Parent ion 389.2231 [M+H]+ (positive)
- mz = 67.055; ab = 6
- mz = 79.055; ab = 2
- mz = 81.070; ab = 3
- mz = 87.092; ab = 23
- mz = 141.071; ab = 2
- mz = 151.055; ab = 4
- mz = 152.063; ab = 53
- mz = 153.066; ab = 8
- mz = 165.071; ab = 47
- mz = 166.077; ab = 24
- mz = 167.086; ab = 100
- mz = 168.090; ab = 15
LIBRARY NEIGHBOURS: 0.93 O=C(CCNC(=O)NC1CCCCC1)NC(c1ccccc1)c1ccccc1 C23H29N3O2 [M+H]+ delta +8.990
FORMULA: C25H28N2O2
GROUPS: amide; benzene ring; piperazine
SMILES: O=C(CC1C=CCC1)N1CCN(C(=O)C(c2ccccc2)c2ccccc2)CC1
INSTRUMENT: Bruker timsTOF Pro 2
COLLISION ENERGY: 60 eV
CCS: 202.3
